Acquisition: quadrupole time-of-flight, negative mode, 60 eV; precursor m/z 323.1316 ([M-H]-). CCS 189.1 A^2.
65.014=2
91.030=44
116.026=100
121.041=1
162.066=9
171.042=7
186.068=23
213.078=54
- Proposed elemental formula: C18H17FN4O
- Composition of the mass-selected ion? C18H16FN4O-
- Unsaturation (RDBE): 12
- Substructures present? benzene ring, pyridine, pyrimidine, aryl fluoride
- Structure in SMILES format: CCc1cc(=O)[nH]c(-c2ccc(NCc3ccc(F)cc3)nc2)n1
